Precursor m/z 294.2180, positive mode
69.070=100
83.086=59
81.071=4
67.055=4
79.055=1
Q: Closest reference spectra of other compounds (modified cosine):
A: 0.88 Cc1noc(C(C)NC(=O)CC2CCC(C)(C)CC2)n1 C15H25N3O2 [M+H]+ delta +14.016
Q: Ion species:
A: [M+H]+
Q: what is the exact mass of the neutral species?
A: 293.2103
Q: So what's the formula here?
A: C16H27N3O2
Q: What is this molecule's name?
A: N,3,3,5-tetramethyl-N-[1-(3-methyl-1,2,4-oxadiazol-5-yl)ethyl]cyclohexane-1-carboxamide
Q: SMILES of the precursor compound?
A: Cc1noc(C(C)N(C)C(=O)C2CC(C)CC(C)(C)C2)n1
Q: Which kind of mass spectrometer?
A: Bruker timsTOF Pro 2
Q: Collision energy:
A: 60 eV
Q: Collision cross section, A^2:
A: 176.2
